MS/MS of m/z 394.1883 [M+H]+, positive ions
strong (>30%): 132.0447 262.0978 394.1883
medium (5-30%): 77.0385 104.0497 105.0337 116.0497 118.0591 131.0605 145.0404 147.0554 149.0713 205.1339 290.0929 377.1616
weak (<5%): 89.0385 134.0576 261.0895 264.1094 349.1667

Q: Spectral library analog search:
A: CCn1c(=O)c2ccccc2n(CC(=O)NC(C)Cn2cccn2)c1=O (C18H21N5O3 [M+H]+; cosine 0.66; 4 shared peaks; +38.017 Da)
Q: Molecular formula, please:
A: C21H23N5O3
Q: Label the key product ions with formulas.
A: 377.1616 C21H21N4O3+; 290.0929 C17H12N3O2+; 262.0978 C16H12N3O+; 149.0713 C8H9N2O+; 132.0447 C8H6NO+; 116.0497 C8H6N+; 105.0337 C7H5O+; 77.0385 C6H5+
Q: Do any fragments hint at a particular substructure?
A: 105.0337 = benzoyl; 77.0385 = phenyl
Q: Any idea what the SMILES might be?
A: NC(=O)c1ccccc1NCc1nc(-c2cccc(CN3CCOCC3)c2)no1
Q: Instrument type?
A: Bruker timsTOF Pro 2
Q: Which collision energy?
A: 20/40/60 eV combined
Q: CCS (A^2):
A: 187.1
